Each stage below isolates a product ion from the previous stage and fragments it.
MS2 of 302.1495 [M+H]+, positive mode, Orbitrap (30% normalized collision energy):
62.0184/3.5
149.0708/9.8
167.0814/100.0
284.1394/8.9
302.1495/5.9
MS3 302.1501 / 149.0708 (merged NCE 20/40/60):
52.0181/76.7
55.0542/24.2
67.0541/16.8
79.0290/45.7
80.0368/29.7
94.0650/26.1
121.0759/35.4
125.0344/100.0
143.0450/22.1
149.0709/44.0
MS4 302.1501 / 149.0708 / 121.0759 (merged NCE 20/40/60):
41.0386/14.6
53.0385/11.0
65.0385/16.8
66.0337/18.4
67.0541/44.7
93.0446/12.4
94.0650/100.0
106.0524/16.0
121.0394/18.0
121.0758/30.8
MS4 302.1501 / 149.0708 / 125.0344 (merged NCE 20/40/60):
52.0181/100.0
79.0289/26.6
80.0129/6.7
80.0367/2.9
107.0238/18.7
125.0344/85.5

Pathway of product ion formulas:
C16H20N3O3+, minus C8H11NO2 gives C8H9N2O+, minus CO gives C7H9N2+
Elemental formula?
C16H19N3O3
Identified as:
N-(2,4-DIMETHOXYPHENYL)-5H,6H,7H,8H-IMIDAZO[1,2-A]PYRIDINE-2-CARBOXAMIDE
Identify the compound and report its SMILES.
COc1ccc(NC(=O)c2cn3c(n2)CCCC3)c(OC)c1
